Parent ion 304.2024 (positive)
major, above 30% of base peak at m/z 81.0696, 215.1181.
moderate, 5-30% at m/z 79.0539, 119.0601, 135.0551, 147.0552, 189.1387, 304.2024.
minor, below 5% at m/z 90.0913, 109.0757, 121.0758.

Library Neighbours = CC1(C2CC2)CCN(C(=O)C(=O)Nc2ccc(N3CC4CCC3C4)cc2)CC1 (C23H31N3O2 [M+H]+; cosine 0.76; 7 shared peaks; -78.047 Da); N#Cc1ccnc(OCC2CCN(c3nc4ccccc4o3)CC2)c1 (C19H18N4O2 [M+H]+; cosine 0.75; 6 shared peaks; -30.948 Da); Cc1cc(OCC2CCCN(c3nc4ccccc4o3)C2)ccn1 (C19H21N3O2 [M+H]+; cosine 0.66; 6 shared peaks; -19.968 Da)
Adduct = [M+H]+
Formula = C17H25N3O2
Fragments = 215.1181 C13H15N2O+; 147.0552 C8H7N2O+; 81.0696 C6H9+
Smiles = CC(O)CCNC(=O)Nc1ccccc1N1CC2CCC1C2
Instrument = Orbitrap ID-X
Collision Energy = stepped or merged NCE 20/30/60
